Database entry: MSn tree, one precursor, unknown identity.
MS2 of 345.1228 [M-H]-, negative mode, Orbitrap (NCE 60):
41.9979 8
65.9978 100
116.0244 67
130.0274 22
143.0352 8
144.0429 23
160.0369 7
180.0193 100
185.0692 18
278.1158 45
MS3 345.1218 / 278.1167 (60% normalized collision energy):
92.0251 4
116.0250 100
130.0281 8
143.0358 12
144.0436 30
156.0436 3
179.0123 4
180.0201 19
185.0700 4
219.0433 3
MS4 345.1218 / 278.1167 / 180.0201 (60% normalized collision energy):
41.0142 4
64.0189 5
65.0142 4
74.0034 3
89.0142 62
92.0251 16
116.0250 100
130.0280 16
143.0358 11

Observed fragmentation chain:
C16H18ClN6O-, minus C3HNO gives C13H17ClN5-, minus C6H12N gives C7H5ClN4-
{"formula": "C16H19ClN6O", "smiles": "CC1CCN(C(=O)CC#N)CC1N(C)c1nc(Cl)nc2[nH]ccc12"}
